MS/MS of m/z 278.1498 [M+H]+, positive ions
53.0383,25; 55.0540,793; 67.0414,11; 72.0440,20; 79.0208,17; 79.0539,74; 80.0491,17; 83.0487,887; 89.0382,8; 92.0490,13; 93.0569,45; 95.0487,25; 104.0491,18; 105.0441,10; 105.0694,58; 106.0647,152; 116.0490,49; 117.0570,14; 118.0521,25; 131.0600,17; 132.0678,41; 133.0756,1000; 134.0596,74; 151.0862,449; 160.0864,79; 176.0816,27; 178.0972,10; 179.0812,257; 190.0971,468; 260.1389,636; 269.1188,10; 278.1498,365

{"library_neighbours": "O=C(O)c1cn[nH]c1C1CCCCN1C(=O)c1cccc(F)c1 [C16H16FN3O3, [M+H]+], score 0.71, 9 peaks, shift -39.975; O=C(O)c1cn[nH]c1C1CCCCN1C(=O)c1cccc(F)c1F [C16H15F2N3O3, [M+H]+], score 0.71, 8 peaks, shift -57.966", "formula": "C14H19N3O3", "precursor_ion": "C14H20N3O3+", "neutral_losses": "H2O (water) to 260.1389", "rdbe": "7", "smiles": "CCC(CNC(=O)c1ccc2c(n1)CNCC2)C(=O)O", "instrument": "Orbitrap ID-X", "collision_energy": "stepped or merged NCE 20/30/60"}
